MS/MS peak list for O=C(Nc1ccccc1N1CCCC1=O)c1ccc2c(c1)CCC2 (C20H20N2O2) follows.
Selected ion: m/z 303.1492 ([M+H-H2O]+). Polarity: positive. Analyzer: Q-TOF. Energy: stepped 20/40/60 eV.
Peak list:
mz:91.055, ab:11, label:C7H7+ / mz:115.055, ab:20, label:C9H7+ / mz:117.070, ab:25, label:C9H9+ / mz:119.061, ab:10, label:C7H7N2+ / mz:130.067, ab:5, label:C9H8N+ / mz:131.085, ab:3 / mz:145.065, ab:100, label:C10H9O+ / mz:233.108, ab:5, label:C16H13N2+ / mz:234.113, ab:4 / mz:235.124, ab:5, label:C16H15N2+ / mz:275.154, ab:6, label:C19H19N2+ / mz:303.149, ab:43, label:C20H19N2O+
Ion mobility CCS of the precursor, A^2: 172.8
